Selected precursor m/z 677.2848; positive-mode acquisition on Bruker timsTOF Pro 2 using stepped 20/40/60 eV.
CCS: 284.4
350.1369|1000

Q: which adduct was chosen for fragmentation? [2M+Na]+. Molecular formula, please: C19H21NO4. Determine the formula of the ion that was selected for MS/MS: C38H42N2NaO8+.
